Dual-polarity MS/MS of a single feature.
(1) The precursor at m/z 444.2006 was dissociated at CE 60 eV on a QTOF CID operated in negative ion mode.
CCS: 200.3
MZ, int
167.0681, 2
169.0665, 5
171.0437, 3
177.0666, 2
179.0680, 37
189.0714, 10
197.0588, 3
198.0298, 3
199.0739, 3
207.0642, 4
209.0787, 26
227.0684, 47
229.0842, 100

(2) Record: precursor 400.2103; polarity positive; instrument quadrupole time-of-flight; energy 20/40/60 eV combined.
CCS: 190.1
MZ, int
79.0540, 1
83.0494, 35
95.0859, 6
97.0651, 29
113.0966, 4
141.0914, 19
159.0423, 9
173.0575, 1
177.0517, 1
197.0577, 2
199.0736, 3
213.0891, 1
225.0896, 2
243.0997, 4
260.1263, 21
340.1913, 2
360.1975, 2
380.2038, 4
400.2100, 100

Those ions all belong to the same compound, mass 399.2024 from 444.2006 as [M+HCOO]-; 399.2030 from 400.2103 as [M+H]+.
Q: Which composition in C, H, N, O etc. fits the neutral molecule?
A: C21H28F3NO3
Q: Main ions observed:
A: from the [M+HCOO]- precursor, 229.0842 C12H12F3O-; 227.0684 C12H10F3O-; 209.0787 C12H11F2O-; 198.0298 C10H5F3O-; 179.0680 C11H9F2-
Q: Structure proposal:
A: CC(C(=O)NCC1(c2cccc(C(F)(F)F)c2)CCOCC1)C1CCOCC1
